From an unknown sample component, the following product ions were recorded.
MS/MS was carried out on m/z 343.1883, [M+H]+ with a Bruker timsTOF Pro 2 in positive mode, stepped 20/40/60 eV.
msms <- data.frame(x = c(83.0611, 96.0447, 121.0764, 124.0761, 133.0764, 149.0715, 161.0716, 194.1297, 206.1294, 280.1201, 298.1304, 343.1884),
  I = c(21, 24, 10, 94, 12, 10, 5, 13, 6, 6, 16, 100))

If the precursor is [M+H]+, then M = 343.1883 - 1.0073 = 342.1810 Da.
Accurate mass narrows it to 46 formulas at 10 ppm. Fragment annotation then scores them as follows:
C14H23FN6O3 -1.6 ppm, 80%
C17H22N6O2 +1.8 ppm, 88%
C15H27N4O3P -3.1 ppm, 80%
C17H30N2OS2 +3.1 ppm, 79%
C14H26N6O2S -8.1 ppm, 80%
The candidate C17H22N6O2 wins on explained fragment intensity; error +1.8 ppm, RDBE 10.
Candidate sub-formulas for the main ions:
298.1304 C15H16N5O2+, loss of dimethylamine or ethylamine (C2H7N)
194.1297 C10H16N3O+, loss of C7H7N3O
149.0715 C8H9N2O+, loss of C9H14N4O
133.0764 C8H9N2+, loss of C9H14N4O2
124.0761 C7H10NO+, loss of C10H13N5O
96.0447 C5H6NO+, loss of C12H17N5O
83.0611 C4H7N2+, loss of C13H16N4O2
Substructure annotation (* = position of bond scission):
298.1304 *C(=O)CC(CNC(=O)c1cnc(C)cn1)C(*)c1nccn1C
194.1297 *C1CC(=O)N(CC)C1c1nccn1C
124.0761 *CC1CC(=O)N(CC)C1*
83.0611 *c1nccn1C
Verdict: N-{[(2R,3S)-1-ethyl-2-(1-methyl-1H-imidazol-2-yl)-5-oxopyrrolidin-3-yl]methyl}-5-methylpyrazine-2-carboxamide, formula C17H22N6O2, SMILES CCN1C(=O)CC(CNC(=O)c2cnc(C)cn2)C1c1nccn1C.
